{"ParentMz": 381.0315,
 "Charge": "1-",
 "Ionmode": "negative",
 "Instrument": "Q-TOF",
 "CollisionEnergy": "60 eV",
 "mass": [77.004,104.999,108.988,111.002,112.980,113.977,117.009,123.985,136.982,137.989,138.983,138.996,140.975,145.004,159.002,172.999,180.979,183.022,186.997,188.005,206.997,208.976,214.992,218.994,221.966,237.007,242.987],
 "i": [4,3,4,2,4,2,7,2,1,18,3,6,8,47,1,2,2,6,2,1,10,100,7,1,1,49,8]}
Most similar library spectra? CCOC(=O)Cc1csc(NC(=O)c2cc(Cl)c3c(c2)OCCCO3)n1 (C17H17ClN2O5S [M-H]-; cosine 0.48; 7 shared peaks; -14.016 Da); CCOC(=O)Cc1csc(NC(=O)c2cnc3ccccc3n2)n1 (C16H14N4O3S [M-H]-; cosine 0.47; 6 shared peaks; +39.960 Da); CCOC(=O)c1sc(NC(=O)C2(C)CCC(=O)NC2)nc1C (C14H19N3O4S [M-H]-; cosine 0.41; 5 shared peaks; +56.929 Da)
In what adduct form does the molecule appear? [M-H]-
Formula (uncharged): C16H15ClN2O5S
Substructures: ester, amide, benzene ring, thiazole, aryl chloride
Annotation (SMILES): CCOC(=O)Cc1csc(NC(=O)c2cc(Cl)c3c(c2)OCCO3)n1
Proper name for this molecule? ethyl 2-[2-(8-chloro-2,3-dihydro-1,4-benzodioxine-6-amido)-1,3-thiazol-4-yl]acetate
